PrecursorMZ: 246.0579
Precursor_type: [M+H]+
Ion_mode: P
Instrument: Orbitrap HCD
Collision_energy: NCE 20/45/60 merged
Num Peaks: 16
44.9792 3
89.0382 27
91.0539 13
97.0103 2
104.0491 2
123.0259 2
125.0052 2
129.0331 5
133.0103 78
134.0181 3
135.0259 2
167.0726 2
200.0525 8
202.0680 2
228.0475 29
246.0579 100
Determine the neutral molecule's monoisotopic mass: 245.0510. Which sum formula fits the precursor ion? C13H12NO2S+. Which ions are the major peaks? 228.0475 C13H10NOS+, 200.0525 C12H10NS+. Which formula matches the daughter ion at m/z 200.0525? C12H10NS+. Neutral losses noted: H2O (water) to 228.0475; CH2O2 (formic acid (or H2O + CO)) to 200.0525. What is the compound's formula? C13H11NO2S. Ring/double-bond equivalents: 9. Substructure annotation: carboxylic acid; benzene ring; thiazole. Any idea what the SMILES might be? O=C(O)c1sc(C2CC2)nc1-c1ccccc1. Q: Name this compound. 2-cyclopropyl-4-phenyl-1,3-thiazole-5-carboxylic acid.
